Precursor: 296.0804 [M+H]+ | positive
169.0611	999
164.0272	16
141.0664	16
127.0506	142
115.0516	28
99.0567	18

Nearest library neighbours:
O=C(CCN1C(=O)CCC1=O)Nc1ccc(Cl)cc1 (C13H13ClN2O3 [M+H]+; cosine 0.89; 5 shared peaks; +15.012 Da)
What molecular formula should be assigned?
C13H14ClN3O3
Loss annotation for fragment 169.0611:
C6H6ClN
Report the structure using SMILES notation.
CN1CC(=O)N(CCC(=O)Nc2cccc(Cl)c2)C1=O
Instrument:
Bruker timsTOF Pro 2
CE:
20 eV
Collision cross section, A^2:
235.9
